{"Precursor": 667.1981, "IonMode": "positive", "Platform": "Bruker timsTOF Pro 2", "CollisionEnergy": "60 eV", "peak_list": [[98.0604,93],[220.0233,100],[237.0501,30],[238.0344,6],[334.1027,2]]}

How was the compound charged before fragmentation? [2M+H]+
Molecular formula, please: C16H16FN3O2S
Annotated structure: CN1CC(NC(=O)c2csc(Cc3ccccc3F)n2)CC1=O
